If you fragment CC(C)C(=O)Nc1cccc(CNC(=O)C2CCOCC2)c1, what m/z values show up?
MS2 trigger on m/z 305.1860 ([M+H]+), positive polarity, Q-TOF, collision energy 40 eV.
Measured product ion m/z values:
strong (>30%): 176.108 [C11H14NO+] 106.066 [C7H8N+]
medium (5-30%): 133.102 105.071 148.113 [C10H14N+] 131.086 91.055 [C7H7+]
weak (<5%): 79.055 [C6H7+] 85.066 [C5H9O+] 107.050 [C7H7O+] 133.089 [C9H11N+] 77.040 [C6H5+]
CCS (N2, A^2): 174.0
